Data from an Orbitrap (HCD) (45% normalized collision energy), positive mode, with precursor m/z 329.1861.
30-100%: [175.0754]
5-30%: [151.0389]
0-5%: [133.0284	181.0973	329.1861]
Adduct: [M+H]+
Formula: C19H24N2O3
Fragments: 175.0754 C11H11O2+
Rdbe: 9
Smiles: CC1(C)COc2c(C(=O)N3CCC4(CC3)CNC(=O)C4)cccc21
